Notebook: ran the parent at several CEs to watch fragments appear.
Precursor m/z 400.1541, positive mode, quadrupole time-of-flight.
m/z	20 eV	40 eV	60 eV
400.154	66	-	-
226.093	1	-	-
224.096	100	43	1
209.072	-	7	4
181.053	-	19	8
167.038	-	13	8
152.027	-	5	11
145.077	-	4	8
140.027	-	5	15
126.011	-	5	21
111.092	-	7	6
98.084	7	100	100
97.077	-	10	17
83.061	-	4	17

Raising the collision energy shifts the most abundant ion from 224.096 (C11H15ClN3+) to 98.084 (C5H10N2+).
Precursor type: [M+H]+. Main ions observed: 224.096 C11H15ClN3+; 181.053 C9H10ClN2+; 167.038 C8H8ClN2+; 152.027 C8H7ClN+; 140.027 C7H7ClN+; 126.011 C6H5ClN+; 98.084 C5H10N2+; 97.077 C5H9N2+. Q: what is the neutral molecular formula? C20H22ClN5O2. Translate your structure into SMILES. COc1ccc(-c2noc(CN3CCN(Cc4ncccc4Cl)CC3)n2)cc1.
